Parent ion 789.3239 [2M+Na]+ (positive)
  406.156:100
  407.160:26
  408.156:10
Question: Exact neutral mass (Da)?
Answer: 383.1667
Question: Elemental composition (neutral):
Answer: C21H25N3O2S
Question: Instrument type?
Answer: Bruker timsTOF Pro 2
Question: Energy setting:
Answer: 40 eV
Question: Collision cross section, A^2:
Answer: 280.0
